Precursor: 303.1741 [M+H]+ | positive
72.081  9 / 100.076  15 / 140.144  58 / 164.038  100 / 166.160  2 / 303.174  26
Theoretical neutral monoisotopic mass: 302.1664
Which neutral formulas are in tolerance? C22H22O (-0.8 ppm), C14H26N2O3S (+1.4 ppm), C10H25F2N4O2P (-4.9 ppm), C12H25F3N2OS (+9.4 ppm); 19 CHNOPSFCl formulas within 10 ppm
Suggest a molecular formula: C14H26N2O3S
Q: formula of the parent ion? C14H27N2O3S+
Major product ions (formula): 164.038 C5H10NO3S+, 140.144 C9H18N+, 100.076 C5H10NO+, 72.081 C4H10N+
SMILES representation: CC(C(=O)N(C)C)S(=O)(=O)N1CCCC2(CCCC2)C1
Instrument: Bruker timsTOF Pro 2
Energy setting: 20 eV
Collision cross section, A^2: 168.1
